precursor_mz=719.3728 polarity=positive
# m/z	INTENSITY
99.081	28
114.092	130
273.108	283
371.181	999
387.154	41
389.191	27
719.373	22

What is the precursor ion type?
[2M+Na]+
Proposed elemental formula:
C16H24N6O3
Major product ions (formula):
371.181 C16H24N6NaO3+, 114.092 C6H12NO+
Which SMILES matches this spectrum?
COC1(c2noc(-c3cn(CCN4CCOCC4)nn3)n2)CCCC1
Instrument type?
Bruker timsTOF Pro 2
Collision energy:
20/40/60 eV combined
Collision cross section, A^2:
268.5
